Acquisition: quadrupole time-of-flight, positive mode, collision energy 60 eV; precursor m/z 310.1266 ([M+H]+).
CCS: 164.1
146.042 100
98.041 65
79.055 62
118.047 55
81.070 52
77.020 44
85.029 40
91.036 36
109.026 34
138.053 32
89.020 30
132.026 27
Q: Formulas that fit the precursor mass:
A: C13H18F3NO4 (+1.7 ppm), C16H23NOS2 (-9.0 ppm), C19H16FNO2 (+9.1 ppm); 33 CHNOPSFCl formulas within 10 ppm
Q: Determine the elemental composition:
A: C13H18F3NO4
Q: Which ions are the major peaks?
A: 146.042 C6H6F2NO+; 118.047 C5H6F2N+; 81.070 C6H9+
Q: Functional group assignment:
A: carboxylic acid, amide, pyrrolidine, trifluoromethyl
Q: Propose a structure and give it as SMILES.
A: O=C(CCC1CCCO1)N1CCC(C(=O)O)(C(F)(F)F)C1
